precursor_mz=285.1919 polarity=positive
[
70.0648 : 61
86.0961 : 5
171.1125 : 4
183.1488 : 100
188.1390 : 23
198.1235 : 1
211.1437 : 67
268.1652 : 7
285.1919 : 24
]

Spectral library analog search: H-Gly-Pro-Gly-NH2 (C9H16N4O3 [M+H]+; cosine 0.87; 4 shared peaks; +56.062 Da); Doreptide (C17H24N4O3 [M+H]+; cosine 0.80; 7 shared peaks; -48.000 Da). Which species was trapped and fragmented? [M+H]+. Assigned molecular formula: C13H24N4O3. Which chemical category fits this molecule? Amino acids, peptides, and analogues. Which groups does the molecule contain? amide; secondary amine; pyrrolidine. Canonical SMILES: CC(C)CC(NC(=O)C1CCCN1)C(=O)NCC(N)=O. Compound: Melanostatin. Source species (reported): Streptomyces clavifer. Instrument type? Orbitrap ID-X. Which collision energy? 20% (normalized).
